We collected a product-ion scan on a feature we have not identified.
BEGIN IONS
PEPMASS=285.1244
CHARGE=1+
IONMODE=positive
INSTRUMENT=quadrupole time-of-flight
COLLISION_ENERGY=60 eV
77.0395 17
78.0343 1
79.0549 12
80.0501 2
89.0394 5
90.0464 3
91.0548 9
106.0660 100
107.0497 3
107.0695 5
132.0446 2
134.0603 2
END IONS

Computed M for [M+H]+: 285.1244 - 1.0073 = 284.1171
Of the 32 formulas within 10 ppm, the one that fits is C16H16N2O3 (+3.6 ppm, RDBE 10).
Assigned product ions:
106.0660 C7H8N+, loss of C9H9NO3
91.0548 C7H7+, loss of C9H10N2O3; benzyl/tropylium
89.0394 C7H5+, loss of C9H12N2O3
79.0549 C6H7+, loss of C10H10N2O3
77.0395 C6H5+, loss of C10H12N2O3; phenyl
For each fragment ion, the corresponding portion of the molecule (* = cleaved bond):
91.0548 *Cc1ccc(*)cc1
89.0394 *Cc1ccc(*)cc1
79.0549 *C1CC=CCC1*
77.0395 *c1ccc(*)cc1
ID: NC(=O)c1ccc(CN2C(=O)C3CC=CCC3C2=O)cc1  FORMULA: C16H16N2O3
